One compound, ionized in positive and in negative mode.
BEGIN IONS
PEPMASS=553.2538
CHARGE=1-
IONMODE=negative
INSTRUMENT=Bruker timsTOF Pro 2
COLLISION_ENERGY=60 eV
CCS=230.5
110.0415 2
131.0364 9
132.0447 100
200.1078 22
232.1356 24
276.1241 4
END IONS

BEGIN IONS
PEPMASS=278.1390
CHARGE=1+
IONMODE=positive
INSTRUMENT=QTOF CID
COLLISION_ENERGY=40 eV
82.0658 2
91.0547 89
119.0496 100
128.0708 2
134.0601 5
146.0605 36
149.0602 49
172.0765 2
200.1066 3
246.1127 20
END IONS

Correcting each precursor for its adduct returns 277.1305 from 553.2538 as [2M-H]-, 277.1317 from 278.1390 as [M+H]+.
FORMULA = C15H19NO4
FRAGMENTS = from the [M+H]+ precursor, 246.1127 C14H16NO3+; 149.0602 C9H9O2+; 146.0605 C9H8NO+; 119.0496 C8H7O+; 91.0547 C7H7+
SMILES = COCc1ccccc1C(=O)N1CCCC(C(=O)O)C1
